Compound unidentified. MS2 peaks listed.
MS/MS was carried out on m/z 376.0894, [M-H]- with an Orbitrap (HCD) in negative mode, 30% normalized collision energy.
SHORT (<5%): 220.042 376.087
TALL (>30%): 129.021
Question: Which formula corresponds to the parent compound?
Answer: C18H20ClN3O2S
Question: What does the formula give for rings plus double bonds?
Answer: 10
Question: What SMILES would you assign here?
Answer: Cc1ccc2cc(S(=O)(=O)NCCn3nc(C)c(Cl)c3C)ccc2c1
